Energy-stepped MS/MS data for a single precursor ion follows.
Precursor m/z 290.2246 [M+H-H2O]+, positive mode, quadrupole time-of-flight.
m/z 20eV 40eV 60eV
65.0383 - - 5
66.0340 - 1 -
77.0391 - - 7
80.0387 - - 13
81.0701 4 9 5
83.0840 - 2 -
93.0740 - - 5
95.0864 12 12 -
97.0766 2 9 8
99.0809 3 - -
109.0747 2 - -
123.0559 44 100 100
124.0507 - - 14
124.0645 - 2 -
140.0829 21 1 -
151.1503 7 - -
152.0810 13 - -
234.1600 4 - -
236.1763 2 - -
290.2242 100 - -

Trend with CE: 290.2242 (C17H28N3O+) dominant early, 123.0559 (C6H7N2O+) dominant late.
Fragments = 152.0810 C7H10N3O+, 140.0829 C6H10N3O+, 124.0507 C5H6N3O+, 123.0559 C6H7N2O+, 95.0864 C7H11+, 80.0387 C4H4N2+
Formula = C17H29N3O2
Smiles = Cc1cc(C(=O)NCC2(O)CCC(C(C)(C)C)CC2)n(C)n1
